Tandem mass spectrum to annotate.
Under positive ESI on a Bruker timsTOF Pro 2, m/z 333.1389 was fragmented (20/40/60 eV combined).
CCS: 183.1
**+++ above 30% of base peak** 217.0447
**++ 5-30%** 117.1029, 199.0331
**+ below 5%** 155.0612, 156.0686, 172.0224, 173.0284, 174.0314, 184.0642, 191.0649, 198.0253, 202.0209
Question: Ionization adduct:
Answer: [M+H]+
Question: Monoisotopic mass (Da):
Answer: 332.1307
Question: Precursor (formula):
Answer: C16H21N4O2S+
Question: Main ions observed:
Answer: 217.0447 C11H9N2OS+; 199.0331 C11H7N2S+; 117.1029 C5H13N2O+
Question: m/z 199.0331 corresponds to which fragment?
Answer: C11H7N2S+
Question: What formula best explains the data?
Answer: C16H20N4O2S
Question: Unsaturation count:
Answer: 9
Question: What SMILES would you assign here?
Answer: Cc1cc(-c2ncccc2NC(=O)NC(C)C(=O)N(C)C)cs1
